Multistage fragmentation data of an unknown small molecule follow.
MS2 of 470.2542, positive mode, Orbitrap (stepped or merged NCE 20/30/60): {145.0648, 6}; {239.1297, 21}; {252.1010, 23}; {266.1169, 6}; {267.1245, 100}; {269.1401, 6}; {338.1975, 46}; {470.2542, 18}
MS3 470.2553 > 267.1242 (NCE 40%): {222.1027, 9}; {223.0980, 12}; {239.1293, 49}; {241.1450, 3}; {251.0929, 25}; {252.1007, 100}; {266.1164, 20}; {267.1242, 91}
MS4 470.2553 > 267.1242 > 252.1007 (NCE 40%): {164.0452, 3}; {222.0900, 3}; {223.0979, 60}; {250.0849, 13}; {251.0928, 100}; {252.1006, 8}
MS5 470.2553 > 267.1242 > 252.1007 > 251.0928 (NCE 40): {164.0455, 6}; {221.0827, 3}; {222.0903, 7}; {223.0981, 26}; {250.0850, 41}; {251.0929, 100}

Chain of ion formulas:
C28H32N5O2+ -(C13H17NO)-> C15H15N4O+ -(CH3)-> C14H12N4O+ -(H)-> C14H11N4O+
1. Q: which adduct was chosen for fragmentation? [M+H]+
2. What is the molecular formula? C28H31N5O2
3. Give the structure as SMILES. CC1(C)C(=O)N(C2CCc3c(O)cccc32)c2nc(Nc3cccc(CN4CCCC4)c3)ncc21
